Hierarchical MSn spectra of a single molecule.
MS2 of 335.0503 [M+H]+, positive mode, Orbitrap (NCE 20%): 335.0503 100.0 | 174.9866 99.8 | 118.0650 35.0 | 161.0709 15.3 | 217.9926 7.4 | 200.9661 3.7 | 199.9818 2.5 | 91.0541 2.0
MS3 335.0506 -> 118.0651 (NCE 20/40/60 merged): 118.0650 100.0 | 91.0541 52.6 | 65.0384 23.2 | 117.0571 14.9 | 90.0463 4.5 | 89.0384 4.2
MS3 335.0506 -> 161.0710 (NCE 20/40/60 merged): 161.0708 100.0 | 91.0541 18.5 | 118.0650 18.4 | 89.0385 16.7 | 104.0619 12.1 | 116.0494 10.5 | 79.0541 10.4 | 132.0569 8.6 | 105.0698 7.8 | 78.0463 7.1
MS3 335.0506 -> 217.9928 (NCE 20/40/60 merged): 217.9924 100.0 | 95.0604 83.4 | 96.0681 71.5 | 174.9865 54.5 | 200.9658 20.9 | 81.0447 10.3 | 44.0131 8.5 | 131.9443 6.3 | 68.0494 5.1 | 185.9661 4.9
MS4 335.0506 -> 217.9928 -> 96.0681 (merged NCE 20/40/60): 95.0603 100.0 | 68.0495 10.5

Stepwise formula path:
C14H16BrN4O+ -(C6H8BrN3O)-> C8H8N+
C14H16BrN4O+ -(C5H7BrN2)-> C9H9N2O+
C14H16BrN4O+ -(C8H7N)-> C6H9BrN3O+ -(CHBrNO)-> C5H8N2+
1. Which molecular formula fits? C14H15BrN4O
2. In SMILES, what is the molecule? c1ccc(C=NNC(=O)c2c(Br)c(C)nn2C)c(C)c1
